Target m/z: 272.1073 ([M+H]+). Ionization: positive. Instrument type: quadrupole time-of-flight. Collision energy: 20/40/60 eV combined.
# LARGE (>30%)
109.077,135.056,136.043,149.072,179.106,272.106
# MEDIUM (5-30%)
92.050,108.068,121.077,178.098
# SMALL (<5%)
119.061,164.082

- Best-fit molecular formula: C11H17N3O3S
- Assigned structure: CCS(=O)(=O)N(C)CC(=O)Nc1ccc(C)cn1
